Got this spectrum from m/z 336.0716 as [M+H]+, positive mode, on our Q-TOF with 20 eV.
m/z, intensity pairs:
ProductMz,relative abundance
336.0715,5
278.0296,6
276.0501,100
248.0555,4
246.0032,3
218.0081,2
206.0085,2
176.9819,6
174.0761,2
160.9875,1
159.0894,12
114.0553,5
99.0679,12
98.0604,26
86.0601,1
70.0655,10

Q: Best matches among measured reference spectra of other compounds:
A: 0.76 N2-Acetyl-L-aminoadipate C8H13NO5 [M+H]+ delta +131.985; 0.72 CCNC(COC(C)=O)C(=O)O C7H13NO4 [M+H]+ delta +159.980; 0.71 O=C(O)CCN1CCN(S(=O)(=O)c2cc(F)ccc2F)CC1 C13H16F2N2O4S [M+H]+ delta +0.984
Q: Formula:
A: C13H15F2NO5S
Q: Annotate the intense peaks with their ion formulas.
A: 278.0296 C10H10F2NO4S+, 276.0501 C11H12F2NO3S+, 159.0894 C7H13NO3+, 114.0553 C5H8NO2+, 99.0679 C5H9NO+, 98.0604 C5H8NO+, 70.0655 C4H8N+
Q: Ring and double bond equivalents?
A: 6
Q: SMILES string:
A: COC(=O)C1CN(S(=O)(=O)c2ccc(F)c(F)c2)CC(C)O1
